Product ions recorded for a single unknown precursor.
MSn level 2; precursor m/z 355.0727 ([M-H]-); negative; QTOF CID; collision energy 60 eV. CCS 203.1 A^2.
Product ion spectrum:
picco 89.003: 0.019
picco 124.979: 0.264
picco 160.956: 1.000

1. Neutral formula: C15H18Cl2N4O2
2. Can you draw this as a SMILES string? O=c1nc(C2CCCCN2CCOc2ccc(Cl)cc2Cl)[nH][nH]1
3. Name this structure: 5-{1-[2-(2,4-dichlorophenoxy)ethyl]piperidin-2-yl}-2,3-dihydro-1H-1,2,4-triazol-3-one
